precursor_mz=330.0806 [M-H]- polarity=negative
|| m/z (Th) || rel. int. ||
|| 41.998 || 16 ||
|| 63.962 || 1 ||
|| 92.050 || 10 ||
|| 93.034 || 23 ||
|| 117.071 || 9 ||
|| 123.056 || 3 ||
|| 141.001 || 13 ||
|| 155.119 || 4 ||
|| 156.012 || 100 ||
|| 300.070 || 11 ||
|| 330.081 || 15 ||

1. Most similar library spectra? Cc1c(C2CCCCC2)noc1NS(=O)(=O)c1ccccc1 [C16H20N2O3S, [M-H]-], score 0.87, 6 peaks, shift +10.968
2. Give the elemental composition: C17H17NO4S
3. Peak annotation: 300.070 C16H14NO3S-; 156.012 C6H6NO2S-; 141.001 C6H5O2S-; 117.071 C9H9-; 41.998 CNO-
4. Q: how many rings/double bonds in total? 10
5. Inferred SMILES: O=C(CC1OCCc2ccccc21)NS(=O)(=O)c1ccccc1
6. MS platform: Orbitrap ID-X
7. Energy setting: NCE 45
